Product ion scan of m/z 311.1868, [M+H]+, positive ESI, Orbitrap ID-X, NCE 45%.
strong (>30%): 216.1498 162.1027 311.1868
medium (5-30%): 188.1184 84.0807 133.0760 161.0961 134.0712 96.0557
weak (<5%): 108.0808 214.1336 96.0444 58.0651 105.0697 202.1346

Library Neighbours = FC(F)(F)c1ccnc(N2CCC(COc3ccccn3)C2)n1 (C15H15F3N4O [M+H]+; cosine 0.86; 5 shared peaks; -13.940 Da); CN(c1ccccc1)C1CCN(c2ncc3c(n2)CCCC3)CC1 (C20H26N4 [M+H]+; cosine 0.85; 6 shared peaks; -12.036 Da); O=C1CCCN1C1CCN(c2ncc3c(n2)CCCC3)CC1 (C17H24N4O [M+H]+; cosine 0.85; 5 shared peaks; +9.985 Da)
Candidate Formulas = C18H22N4O (+0.5 ppm), C18H30S2 (+2.0 ppm), C10H26N6O3S (+2.6 ppm), C16H27N2O2P (-4.8 ppm), C17H26O5 (+4.8 ppm); 11 CHNOPSFCl formulas within 5 ppm
Formula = C18H22N4O
Smiles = Cc1cc(N2CCC(COc3ccccn3)C2)nc(C2CC2)n1
Name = 2-cyclopropyl-4-methyl-6-{3-[(pyridin-2-yloxy)methyl]pyrrolidin-1-yl}pyrimidine
